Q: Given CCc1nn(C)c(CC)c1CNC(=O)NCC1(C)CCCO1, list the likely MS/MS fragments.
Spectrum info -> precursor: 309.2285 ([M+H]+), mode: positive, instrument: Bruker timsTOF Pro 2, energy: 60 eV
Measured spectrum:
123.092 | 100
151.123 | 91
136.100 | 39
139.123 | 36
135.092 | 35
121.077 | 26
111.092 | 26
137.107 | 25
83.062 | 18
109.077 | 17
194.129 | 11
95.061 | 9
70.066 | 9
82.066 | 9
108.069 | 7
94.066 | 6
Ion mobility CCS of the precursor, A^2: 179.9
